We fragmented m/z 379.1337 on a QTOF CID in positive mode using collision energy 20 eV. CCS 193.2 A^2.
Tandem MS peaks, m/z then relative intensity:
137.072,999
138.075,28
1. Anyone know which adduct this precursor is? [M+H]+
2. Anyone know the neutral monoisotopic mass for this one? 378.1259
3. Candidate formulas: C12H28Cl2N4O3S (+1.3 ppm), C18H20ClFN4O2 (+1.4 ppm), C10H25Cl2FN8S (-5.2 ppm), C15H18N6O6 (-6.2 ppm); 131 CHNOPSFCl formulas within 10 ppm
4. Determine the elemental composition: C18H20ClFN4O2
5. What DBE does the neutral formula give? 10
6. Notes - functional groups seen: amide; benzene ring; piperazine; pyrazole; aryl fluoride; aryl chloride
7. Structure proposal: O=C(c1cn[nH]c1C(C)C)N1CCN(C(=O)c2ccc(Cl)cc2F)CC1
